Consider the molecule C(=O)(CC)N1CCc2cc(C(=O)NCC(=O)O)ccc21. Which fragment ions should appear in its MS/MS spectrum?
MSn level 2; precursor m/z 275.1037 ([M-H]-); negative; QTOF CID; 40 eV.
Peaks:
0-5%: 202.0839 | 5-30%: 118.0668 146.0617 148.0752 171.0569 173.0710 229.1001 | 30-100%: 174.0922
